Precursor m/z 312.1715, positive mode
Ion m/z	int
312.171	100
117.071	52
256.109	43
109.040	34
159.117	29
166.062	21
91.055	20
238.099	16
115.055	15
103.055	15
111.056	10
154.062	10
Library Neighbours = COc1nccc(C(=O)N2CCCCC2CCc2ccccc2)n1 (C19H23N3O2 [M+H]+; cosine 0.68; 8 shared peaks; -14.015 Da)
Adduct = [M+H]+
Candidate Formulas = C15H22FN3O3 (-1.0 ppm), C9H23FN7O2P (+2.4 ppm), C18H21N3O2 (+2.7 ppm), C12H26ClN3O4 (+9.8 ppm); 25 CHNOPSFCl formulas within 10 ppm
Formula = C18H21N3O2
Fragments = 256.109 C14H14N3O2+, 117.071 C9H9+, 109.040 C5H5N2O+
Smiles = COc1nccc(C(=O)N2CC(c3ccccc3)CC2(C)C)n1
Name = 4-(2,2-dimethyl-4-phenylpyrrolidine-1-carbonyl)-2-methoxypyrimidine
Instrument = Bruker timsTOF Pro 2
Collision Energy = 20/40/60 eV combined
Ccs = 179.8
